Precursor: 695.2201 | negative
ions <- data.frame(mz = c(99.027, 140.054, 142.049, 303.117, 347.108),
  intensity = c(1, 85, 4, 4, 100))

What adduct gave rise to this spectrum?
[2M-H]-
How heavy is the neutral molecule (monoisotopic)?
348.1144
So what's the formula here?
C17H20N2O4S
Elucidated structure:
COc1ccc(CNC(=O)Cc2csc(C(C)C)n2)cc1C(=O)O
Instrument:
Bruker timsTOF Pro 2
Which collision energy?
20/40/60 eV combined
CCS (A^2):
253.5
